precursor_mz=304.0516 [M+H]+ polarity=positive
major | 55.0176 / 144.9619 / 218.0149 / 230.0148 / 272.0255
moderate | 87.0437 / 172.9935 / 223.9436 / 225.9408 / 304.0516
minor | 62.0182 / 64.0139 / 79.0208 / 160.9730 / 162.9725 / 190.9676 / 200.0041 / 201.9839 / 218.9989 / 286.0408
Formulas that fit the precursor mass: C10H14N3O4PS (+0.2 ppm), C11H14ClN3O3S (-0.4 ppm), C10H11F5NO2P (-1.4 ppm), C12H6F5N3O (+4.0 ppm), C6H9ClF3N7O2 (-5.0 ppm); 31 CHNOPSFCl formulas within 5 ppm. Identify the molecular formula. C11H14ClN3O3S. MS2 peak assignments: 272.0255 C10H11ClN3O2S+, 230.0148 C8H9ClN3OS+, 218.0149 C7H9ClN3OS+, 144.9619 C4H2ClN2S+, 55.0176 C3H3O+. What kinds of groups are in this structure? ester; amide; methoxy; thioether; pyrimidine; aryl chloride. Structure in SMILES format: CCSc1ncc(Cl)c(C(=O)NCCC(=O)OC)n1. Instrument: Orbitrap ID-X. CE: merged NCE 15/20/60.
